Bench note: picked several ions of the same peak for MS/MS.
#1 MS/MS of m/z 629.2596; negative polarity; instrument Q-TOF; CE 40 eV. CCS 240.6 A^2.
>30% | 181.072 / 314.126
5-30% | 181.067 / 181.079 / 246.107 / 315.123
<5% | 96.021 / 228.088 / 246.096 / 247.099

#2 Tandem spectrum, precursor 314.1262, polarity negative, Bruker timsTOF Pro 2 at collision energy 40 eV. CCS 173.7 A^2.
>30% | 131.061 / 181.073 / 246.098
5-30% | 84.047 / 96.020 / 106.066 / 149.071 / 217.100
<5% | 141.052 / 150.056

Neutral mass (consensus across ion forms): 315.1334 from 629.2596 as [2M-H]-; 315.1335 from 314.1262 as [M-H]-
Q: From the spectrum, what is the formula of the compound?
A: C15H17N5O3
Q: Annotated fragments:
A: from the [2M-H]- precursor, 314.126 C15H16N5O3-; 228.088 C11H10N5O-; 96.021 C3H2N3O-
Q: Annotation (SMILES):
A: CN(C(=O)C1CC1)c1ccccc1C(=O)NCc1n[nH]c(=O)[nH]1
